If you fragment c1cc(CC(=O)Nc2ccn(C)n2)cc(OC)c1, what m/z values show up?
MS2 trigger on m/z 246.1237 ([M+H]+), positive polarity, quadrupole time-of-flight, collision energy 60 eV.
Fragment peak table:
[91.055, 100] (C7H7+)
[78.047, 57] (C6H6+)
[121.065, 39] (C8H9O+)
[77.039, 35] (C6H5+)
[98.072, 17] (C4H8N3+)
[65.039, 14] (C5H5+)
[106.042, 14] (C5H4N3+)
[83.048, 12]
Collision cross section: 157.5
